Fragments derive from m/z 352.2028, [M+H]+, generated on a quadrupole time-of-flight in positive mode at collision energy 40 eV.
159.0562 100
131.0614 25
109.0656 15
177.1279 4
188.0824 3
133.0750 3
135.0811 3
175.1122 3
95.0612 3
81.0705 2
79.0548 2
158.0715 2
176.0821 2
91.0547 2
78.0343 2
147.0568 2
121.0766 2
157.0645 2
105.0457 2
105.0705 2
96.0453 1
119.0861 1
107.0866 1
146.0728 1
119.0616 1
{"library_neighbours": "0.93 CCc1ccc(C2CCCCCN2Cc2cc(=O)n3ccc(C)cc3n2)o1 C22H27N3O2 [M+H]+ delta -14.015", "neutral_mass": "351.1947", "formula": "C21H25N3O2", "fragments": "159.0562 C9H7N2O+; 131.0614 C8H7N2+; 109.0656 C7H9O+", "rdbe": "11", "groups": "tertiary amine, pyridine, furan, pyrimidine", "smiles": "c1cc(CC)oc1C1CCCCCN1Cc1cc(=O)n2ccccc2n1"}
